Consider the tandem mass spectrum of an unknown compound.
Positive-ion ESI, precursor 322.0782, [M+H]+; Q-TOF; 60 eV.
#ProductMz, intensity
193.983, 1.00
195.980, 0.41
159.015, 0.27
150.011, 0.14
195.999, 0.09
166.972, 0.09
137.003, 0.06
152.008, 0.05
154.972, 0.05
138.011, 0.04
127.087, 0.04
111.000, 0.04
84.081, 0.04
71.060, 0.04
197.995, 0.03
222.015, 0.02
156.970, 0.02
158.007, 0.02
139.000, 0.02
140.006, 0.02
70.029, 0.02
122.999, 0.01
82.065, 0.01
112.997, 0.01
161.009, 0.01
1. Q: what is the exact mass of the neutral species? 321.0703
2. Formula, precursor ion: C15H17ClN3OS+
3. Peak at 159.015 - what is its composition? C9H5NS+
4. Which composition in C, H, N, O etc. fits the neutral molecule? C15H16ClN3OS
5. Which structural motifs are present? amide, secondary amine, benzene ring, piperazine, thiazole, aryl chloride
6. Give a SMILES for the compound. CC1CNCCN1C(=O)c1cnc(-c2ccccc2Cl)s1
